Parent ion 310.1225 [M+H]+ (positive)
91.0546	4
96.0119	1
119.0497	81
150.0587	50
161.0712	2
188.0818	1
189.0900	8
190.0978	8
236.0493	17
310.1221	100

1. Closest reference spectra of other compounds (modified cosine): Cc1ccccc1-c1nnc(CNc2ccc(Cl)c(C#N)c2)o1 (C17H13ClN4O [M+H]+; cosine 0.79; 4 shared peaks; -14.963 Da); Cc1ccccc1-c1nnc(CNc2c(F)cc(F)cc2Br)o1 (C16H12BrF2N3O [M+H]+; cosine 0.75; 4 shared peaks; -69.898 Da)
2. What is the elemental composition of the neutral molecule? C14H19N3O3S
3. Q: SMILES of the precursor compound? CCCCS(=O)(=O)NCc1noc(-c2ccccc2C)n1
4. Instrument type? Bruker timsTOF Pro 2
5. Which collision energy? 20 eV
6. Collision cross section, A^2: 170.1
